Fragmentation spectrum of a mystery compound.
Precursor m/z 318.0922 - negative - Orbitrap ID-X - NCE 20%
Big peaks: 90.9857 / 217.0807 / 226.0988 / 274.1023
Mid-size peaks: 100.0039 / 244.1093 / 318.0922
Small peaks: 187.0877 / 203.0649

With [M-H]- as the ion type, we get M = 318.0922 + 1.0073 = 319.0995.
Candidates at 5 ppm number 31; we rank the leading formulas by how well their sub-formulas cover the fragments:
C15H17N3O3S +1.3 ppm, 100%
C7H19ClFN7O2S +0.4 ppm, 97%
C9H18N7O2PS +4.5 ppm, 87%
C8H23ClN5O2PS -1.2 ppm, 61%
C12H18FN3O4S -2.3 ppm, 55%
A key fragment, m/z 100.0039, matches C3H2NO3- derived from C15H17N3O3S and has no counterpart in C7H19ClFN7O2S.
Note: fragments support C15H17N3O3S best. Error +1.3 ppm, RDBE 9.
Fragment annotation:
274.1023 C14H16N3OS-, loss of carbon dioxide (CO2)
217.0807 C12H13N2S-, loss of C3H3NO3
100.0039 C3H2NO3-, loss of C12H14N2S
Each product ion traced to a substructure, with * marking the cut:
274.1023 *CNC(=O)CSc1nc2c(cc1C#N)CCCCC2
217.0807 *CSc1nc2c(cc1C#N)CCCCC2
100.0039 *C(=O)NCC(=O)O
Correct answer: N#Cc1cc2c(nc1SCC(=O)NCC(=O)O)CCCCC2 with formula C15H17N3O3S
